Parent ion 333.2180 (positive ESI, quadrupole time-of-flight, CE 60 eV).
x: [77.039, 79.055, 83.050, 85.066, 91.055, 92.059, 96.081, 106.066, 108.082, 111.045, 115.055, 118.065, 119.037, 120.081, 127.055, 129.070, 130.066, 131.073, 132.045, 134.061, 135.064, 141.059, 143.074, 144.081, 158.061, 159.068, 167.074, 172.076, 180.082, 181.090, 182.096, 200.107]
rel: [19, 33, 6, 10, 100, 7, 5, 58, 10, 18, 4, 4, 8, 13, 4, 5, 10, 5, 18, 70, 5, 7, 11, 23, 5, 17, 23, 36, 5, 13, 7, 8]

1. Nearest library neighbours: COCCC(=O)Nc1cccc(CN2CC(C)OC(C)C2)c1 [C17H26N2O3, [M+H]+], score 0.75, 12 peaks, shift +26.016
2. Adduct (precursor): [M+H]+
3. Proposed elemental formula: C19H28N2O3
4. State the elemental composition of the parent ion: C19H29N2O3+
5. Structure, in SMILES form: O=C(Nc1cccc(CN2CCC(CO)CC2)c1)C1CCCOC1
